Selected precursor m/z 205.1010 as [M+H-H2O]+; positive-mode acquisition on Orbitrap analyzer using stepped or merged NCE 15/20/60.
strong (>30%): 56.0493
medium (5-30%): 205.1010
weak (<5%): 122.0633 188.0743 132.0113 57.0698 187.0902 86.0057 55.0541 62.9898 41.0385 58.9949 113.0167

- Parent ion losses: H3N (ammonia) to 188.0743
- Based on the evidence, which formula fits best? C8H18N2O3S
- Substructure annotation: carboxylic acid, primary amine
- Compound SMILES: CCCCS(=N)(=O)CCC(N)C(=O)O
- Title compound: l-buthionine sulfoximine
